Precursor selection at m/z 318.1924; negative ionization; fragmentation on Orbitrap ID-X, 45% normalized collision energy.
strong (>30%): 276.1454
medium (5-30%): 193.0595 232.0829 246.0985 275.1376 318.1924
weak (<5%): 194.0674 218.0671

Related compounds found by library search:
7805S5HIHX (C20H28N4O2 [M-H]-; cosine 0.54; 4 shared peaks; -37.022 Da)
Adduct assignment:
[M-H]-
Determine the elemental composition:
C16H25N5O2
Precursor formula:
C16H24N5O2-
Name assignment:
8-(cyclohexylamino)-7-isopropyl-1,3-dimethyl-3,7-dihydro-1H-purine-2,6-dione
Structure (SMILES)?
c12c(=O)n(C)c(=O)n(C)c1nc(NC1CCCCC1)n2C(C)C
